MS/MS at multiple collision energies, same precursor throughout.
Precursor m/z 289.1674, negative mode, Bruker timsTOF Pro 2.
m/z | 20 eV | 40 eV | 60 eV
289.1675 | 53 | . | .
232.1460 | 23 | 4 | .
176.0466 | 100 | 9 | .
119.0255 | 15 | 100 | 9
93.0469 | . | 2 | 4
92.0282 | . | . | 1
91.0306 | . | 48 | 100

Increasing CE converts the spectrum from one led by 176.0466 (C8H6N3O2-) to one led by 91.0306 (C5H3N2-).
1. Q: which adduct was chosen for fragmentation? [M-H]-
2. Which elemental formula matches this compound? C15H22N4O2
3. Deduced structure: CNC(=O)c1cccc(NC(=O)N2CCCCCCC2)n1
